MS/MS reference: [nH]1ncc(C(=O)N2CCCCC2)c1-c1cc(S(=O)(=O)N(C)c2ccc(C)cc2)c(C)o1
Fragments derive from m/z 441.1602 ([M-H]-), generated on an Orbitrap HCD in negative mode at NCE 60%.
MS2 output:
intense [above 30% of base peak] | 145.040; 172.027
moderate [5-30%] | 120.081 [C8H10N-]; 144.032; 160.064 [C9H8N2O-]; 173.035; 173.072; 174.043; 176.071; 204.077 [C10H10N3O2-]; 214.098 [C12H12N3O-]; 256.108 [C14H14N3O2-]; 257.116; 258.123 [C14H16N3O2-]
faint [below 5%] | 128.038; 188.081 [C10H10N3O-]
